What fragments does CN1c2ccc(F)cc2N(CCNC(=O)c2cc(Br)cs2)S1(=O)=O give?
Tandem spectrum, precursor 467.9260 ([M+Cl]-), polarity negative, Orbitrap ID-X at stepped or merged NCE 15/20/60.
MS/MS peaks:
strong (>30%): 201.0135
medium (5-30%): 135.0356 185.9891 431.9474
